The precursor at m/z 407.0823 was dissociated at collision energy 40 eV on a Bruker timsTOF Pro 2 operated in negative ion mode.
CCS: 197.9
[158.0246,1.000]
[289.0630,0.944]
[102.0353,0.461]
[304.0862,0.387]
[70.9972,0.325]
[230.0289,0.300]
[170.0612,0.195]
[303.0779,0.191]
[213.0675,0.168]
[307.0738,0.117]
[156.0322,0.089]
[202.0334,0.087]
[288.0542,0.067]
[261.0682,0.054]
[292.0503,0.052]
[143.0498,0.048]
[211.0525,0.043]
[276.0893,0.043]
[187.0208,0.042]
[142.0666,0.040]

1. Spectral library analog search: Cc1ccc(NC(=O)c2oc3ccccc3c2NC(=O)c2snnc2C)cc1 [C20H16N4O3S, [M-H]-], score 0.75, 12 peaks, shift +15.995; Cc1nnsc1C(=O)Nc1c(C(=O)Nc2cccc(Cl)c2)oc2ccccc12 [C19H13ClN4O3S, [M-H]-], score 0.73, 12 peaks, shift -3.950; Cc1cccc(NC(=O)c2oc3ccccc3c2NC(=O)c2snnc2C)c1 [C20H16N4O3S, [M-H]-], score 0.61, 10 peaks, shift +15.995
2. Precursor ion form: [M-H]-
3. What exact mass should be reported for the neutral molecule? 408.0892
4. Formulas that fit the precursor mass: C20H16N4O4S (+0.9 ppm), C12H26ClN2O7PS (+2.2 ppm), C16H22ClFN2O5S (-6.4 ppm); 227 CHNOPSFCl formulas within 10 ppm
5. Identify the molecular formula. C20H16N4O4S
6. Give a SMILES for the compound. COc1ccc(NC(=O)c2oc3ccccc3c2NC(=O)c2snnc2C)cc1
